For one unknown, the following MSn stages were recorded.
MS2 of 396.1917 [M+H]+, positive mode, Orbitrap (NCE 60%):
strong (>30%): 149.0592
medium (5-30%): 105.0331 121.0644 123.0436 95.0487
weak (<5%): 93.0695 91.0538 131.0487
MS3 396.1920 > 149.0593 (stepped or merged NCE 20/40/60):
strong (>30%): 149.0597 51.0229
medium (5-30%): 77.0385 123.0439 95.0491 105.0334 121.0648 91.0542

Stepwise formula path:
C22H26N3O4+ -(C13H17N3O2)-> C9H9O2+
{"formula": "C22H25N3O4", "smiles": "O=C(NCc1ccc2c(c1)OCCO2)NC1CCN(C(=O)c2ccccc2)CC1"}
